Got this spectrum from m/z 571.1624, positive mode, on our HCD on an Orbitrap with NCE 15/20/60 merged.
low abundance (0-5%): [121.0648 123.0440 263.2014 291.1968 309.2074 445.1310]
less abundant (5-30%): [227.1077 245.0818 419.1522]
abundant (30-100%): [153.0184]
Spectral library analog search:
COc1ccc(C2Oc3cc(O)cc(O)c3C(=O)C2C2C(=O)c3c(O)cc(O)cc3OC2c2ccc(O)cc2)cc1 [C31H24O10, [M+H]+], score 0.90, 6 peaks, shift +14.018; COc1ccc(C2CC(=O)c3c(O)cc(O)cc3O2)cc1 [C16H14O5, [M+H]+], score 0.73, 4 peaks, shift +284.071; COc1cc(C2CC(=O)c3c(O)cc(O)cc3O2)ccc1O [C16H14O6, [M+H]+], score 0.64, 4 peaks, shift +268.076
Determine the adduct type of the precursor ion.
[M+H]+
Which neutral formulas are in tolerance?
C19H31ClF4N4O7S (+2.3 ppm), C32H26O10 (+4.4 ppm), C22H34Cl2FN4O6P (-4.5 ppm); 377 CHNOPSFCl formulas within 5 ppm
Write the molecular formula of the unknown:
C32H26O10
Peak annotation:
419.1522 C25H23O6+; 245.0818 C14H13O4+; 227.1077 C15H15O2+; 153.0184 C7H5O4+; 123.0440 C7H7O2+; 121.0648 C8H9O+
What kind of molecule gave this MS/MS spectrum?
Phenylpropanoids and polyketides > Flavonoids > Biflavonoids and polyflavonoids
Pathway, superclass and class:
Shikimates and Phenylpropanoids / Flavonoids / Flavanones
Name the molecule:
(-)-CHAMAEJASMENIN B
Give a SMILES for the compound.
COc1ccc(C2Oc3cc(O)cc(O)c3C(=O)C2C2C(=O)c3c(O)cc(O)cc3OC2c2ccc(OC)cc2)cc1
Genus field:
Stellera
